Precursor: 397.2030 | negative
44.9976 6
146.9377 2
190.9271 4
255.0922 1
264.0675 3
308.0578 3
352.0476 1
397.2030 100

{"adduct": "[M-H]-", "formula": "C22H27FN4O2", "groups": "amide; lactam; tertiary amine; benzene ring; aryl fluoride", "name": "Sunitinib", "smiles": "CCN(CC)CCNC(=O)c1c(C)[nH]c(C=C2C(=O)Nc3ccc(F)cc32)c1C", "instrument": "Orbitrap ID-X", "collision_energy": "NCE 20%"}
